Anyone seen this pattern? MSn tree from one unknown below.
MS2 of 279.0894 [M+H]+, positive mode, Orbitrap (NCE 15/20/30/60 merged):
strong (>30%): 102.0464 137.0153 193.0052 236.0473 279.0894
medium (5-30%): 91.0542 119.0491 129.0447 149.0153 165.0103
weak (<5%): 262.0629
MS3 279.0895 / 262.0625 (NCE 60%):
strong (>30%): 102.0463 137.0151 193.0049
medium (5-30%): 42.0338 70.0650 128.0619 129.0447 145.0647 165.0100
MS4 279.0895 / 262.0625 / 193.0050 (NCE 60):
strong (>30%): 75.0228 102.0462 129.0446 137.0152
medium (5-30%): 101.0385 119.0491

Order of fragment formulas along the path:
C14H16ClN2O2+, minus H3N gives C14H13ClNO2+, minus C4H7N gives C10H6ClO2+
FORMULA	C14H15ClN2O2
SMILES	Cc1c(C(=O)N2CCNCC2)oc2c(Cl)cccc12
